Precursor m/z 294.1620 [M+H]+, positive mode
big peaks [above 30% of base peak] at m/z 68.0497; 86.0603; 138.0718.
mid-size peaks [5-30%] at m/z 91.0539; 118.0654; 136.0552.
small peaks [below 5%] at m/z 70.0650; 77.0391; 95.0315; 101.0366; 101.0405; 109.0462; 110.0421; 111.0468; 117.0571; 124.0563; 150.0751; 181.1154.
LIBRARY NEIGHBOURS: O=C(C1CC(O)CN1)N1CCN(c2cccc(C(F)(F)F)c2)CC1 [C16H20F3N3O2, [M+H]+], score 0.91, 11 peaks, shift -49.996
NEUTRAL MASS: 293.1540
FORMULA: C15H20FN3O2
PRECURSOR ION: C15H21FN3O2+
FRAGMENTS: 138.0718 C8H9FN+; 136.0552 C8H7FN+; 118.0654 C8H8N+; 86.0603 C4H8NO+; 68.0497 C4H6N+
DIAGNOSTIC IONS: 109.0462 = fluorobenzyl; 77.0391 = phenyl
GROUPS: amide; alcohol; secondary amine; aniline nitrogen; benzene ring; piperazine; pyrrolidine
NAME: (3R,5S)-5-[4-(2-fluorophenyl)piperazine-1-carbonyl]pyrrolidin-3-ol
SMILES: c1cccc(N2CCN(C(=O)C3CC(O)CN3)CC2)c1F
INSTRUMENT: Bruker timsTOF Pro 2
COLLISION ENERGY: 60 eV
CCS: 173.2
